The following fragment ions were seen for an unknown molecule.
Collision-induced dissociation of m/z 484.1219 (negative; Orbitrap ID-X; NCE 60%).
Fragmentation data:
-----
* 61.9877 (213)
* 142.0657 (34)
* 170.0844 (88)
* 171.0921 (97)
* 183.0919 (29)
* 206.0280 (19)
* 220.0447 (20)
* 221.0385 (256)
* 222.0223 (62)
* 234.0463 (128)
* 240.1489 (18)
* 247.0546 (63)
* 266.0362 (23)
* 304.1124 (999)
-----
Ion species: [M+Cl]-. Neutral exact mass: 449.1522. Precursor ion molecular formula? C23H23ClN5O3S-. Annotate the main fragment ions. 304.1124 C15H18N3O2S-, 247.0546 C12H11N2O2S-, 221.0385 C10H9N2O2S-. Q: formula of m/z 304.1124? C15H18N3O2S-. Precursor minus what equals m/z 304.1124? C8H5ClN2O. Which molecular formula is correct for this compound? C23H23N5O3S. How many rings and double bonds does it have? 15. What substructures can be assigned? nitrile, sulfonamide, urea, benzene ring. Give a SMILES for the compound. CC1=C(c2ccccc2)S(=O)(=O)N=C1N1CCCN(C(=O)Nc2cccc(C#N)c2)CC1. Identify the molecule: N-(3-CYANOPHENYL)-4-(4-METHYL-1,1-DIOXIDO-5-PHENYL-3-ISOTHIAZOLYL)-1,4-DIAZEPANE-1-CARBOXAMIDE.
